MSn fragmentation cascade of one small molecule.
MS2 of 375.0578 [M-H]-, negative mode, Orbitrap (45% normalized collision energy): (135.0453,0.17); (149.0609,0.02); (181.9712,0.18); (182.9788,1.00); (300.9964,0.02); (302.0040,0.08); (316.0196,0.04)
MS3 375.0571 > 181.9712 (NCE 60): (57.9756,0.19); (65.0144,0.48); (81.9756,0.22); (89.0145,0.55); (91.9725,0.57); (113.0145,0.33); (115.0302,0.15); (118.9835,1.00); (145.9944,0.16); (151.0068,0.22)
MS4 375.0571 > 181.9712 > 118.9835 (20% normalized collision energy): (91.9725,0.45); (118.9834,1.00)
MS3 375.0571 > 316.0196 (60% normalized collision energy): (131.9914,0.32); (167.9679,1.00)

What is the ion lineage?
C18H16ClN2O3S- -(C11H13O3)-> C7H3ClN2S-
C18H16ClN2O3S- -(C2H5NO)-> C16H11ClNO2S-
Question: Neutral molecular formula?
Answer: C18H17ClN2O3S
Question: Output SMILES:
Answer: COc1ccc(CCC(=O)Nc2nc3ccc(Cl)cc3s2)cc1OC
